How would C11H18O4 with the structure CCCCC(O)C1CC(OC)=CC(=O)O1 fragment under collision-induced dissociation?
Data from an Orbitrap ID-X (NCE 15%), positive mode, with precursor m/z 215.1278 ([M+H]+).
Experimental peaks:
# ++, 5-30%
153.1276 85.0648 169.1227 215.1283 137.0963 151.1120 141.0549
# +++, 30-100%
197.1175
